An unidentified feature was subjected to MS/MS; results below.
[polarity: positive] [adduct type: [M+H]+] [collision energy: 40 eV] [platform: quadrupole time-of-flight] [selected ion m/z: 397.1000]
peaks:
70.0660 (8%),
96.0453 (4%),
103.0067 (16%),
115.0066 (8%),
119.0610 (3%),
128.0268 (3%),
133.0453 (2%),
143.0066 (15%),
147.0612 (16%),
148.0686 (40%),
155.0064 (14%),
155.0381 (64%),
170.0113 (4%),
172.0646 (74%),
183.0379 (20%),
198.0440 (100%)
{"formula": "C18H19Cl2FN4O", "smiles": "O=C(NCC1(c2ccc(F)cc2Cl)CC1)N1CCC(n2cc(Cl)cn2)C1"}
